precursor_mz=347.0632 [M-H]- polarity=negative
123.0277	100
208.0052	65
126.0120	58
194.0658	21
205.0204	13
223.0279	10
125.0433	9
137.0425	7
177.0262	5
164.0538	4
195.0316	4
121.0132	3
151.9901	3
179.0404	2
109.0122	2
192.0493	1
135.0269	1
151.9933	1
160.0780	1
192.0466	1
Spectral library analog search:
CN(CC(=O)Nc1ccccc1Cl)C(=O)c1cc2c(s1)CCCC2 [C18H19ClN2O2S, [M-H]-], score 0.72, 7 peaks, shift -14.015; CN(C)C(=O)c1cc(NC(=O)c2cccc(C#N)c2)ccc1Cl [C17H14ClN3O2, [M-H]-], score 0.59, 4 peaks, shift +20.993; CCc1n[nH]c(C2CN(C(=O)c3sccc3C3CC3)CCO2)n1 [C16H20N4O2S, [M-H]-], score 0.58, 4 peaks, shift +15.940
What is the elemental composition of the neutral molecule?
C17H17ClN2O2S
Interpreted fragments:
223.0279 C10H8ClN2O2-, 208.0052 C9H5ClN2O2-, 194.0658 C10H12NOS-, 126.0120 C6H5ClN-, 123.0277 C7H7S-
Unsaturation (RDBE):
10
Groups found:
amide, benzene ring, thiophene, aryl chloride
Any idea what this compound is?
N-(3-chlorophenyl)-2-(1-{4H,5H,6H-cyclopenta[b]thiophen-2-yl}-N-methylformamido)acetamide
Output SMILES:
CN(CC(=O)Nc1cccc(Cl)c1)C(=O)c1cc2c(s1)CCC2
Which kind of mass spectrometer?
Bruker timsTOF Pro 2
CE:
40 eV
Collision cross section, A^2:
186.9
